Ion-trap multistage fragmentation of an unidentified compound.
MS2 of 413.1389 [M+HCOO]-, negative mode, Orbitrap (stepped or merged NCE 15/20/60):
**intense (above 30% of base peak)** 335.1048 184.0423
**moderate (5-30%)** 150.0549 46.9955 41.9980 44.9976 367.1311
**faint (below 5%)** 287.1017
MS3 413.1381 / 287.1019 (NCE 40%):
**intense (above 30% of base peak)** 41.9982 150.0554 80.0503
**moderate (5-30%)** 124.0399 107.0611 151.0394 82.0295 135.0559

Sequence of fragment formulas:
C18H25N2O7S-, minus C3H10O3S gives C15H15N2O4-
- Formula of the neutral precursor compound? C17H24N2O5S
- Write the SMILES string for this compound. COC(=O)C(CCSC)NC(=O)CCNC(=O)c1cccc(OC)c1
